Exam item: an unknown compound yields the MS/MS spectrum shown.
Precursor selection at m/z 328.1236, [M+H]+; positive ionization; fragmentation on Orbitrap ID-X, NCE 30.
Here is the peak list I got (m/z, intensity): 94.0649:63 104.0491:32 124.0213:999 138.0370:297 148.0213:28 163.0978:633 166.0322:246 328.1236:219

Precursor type [M+H]+; M(neutral) = 328.1236 - 1.0073 = 327.1163 Da.
Filtering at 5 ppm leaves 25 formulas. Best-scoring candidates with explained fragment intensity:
C13H18FN5O2S -0.6 ppm, 100%
C8H19ClFN9S +2.0 ppm, 70%
C14H22N3O2PS -2.2 ppm, 72%
C15H22ClN3OS -2.7 ppm, 72%
C16H17N5OS +2.9 ppm, 100%
Fragment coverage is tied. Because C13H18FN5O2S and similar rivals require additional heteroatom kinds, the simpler C16H17N5OS is chosen (+2.9 ppm; RDBE 11).
Candidate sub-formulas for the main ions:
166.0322 C8H8NOS+, loss of C8H10N4
163.0978 C8H11N4+, loss of C8H7NOS
138.0370 C7H8NS+, loss of C9H10N4O
104.0491 C7H6N+, loss of C9H12N4OS
94.0649 C6H8N+, loss of C10H10N4OS
Give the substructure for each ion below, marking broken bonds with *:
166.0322 *SCC(=O)Nc1ccccc1
163.0978 *c1ccc2nnc(C(C)C)n2n1
94.0649 *Nc1ccccc1
Note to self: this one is CC(C)c1nnc2ccc(SCC(=O)Nc3ccccc3)nn12, C16H17N5OS.
